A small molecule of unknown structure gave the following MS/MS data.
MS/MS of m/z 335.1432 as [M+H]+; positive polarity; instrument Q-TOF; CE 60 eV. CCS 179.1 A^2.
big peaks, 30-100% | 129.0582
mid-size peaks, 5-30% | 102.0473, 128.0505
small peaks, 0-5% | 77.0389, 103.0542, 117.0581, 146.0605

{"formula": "C17H22N2O3S", "smiles": "N1(S(=O)(=O)c2cccc3ncccc23)CCOCC1CC(C)C", "name": "5-{[3-(2-methylpropyl)morpholin-4-yl]sulfonyl}quinoline"}
